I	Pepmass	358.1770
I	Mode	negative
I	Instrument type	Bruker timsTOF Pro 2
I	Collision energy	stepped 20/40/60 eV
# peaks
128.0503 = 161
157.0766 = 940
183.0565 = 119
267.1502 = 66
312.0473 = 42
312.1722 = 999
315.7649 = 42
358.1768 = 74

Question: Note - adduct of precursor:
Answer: [M+HCOO]-
Question: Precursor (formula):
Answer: C19H24N3O4-
Question: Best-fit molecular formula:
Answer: C18H23N3O2
Question: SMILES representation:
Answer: CCC(NC(=O)NCc1ccc2ncccc2c1)C1CCCO1
